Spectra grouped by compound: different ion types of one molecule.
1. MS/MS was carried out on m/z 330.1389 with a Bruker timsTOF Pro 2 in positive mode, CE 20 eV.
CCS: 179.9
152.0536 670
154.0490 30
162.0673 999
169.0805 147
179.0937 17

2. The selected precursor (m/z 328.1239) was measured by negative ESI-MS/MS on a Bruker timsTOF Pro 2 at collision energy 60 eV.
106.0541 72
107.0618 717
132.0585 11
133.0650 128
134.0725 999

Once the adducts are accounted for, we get 329.1316 from 330.1389 as [M+H]+, 329.1312 from 328.1239 as [M-H]-.
State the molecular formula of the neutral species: C16H19N5OS. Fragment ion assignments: from the [M+H]+ precursor, 169.0805 C8H13N2S+; 162.0673 C8H8N3O+; 152.0536 C8H10NS+. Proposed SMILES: O=C(Nc1cnc(C2CC2)nc1)NC1(c2nccs2)CCCC1.
